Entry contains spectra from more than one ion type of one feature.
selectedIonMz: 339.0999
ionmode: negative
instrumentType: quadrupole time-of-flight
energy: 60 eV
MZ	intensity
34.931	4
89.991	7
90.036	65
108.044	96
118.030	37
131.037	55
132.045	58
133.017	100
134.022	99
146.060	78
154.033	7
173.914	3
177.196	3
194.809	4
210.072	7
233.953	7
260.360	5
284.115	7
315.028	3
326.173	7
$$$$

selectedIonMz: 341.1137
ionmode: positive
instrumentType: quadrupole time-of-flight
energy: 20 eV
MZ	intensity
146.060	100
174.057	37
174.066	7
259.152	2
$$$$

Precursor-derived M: 340.1072 from 339.0999 as [M-H]-, 340.1064 from 341.1137 as [M+H]+.
{"formula": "C18H16N2O5", "fragments": "from the [M+H]+ precursor, 146.060 C9H8NO+", "smiles": "O=C(O)COc1cccc(NC(=O)CN2Cc3ccccc3C2=O)c1"}
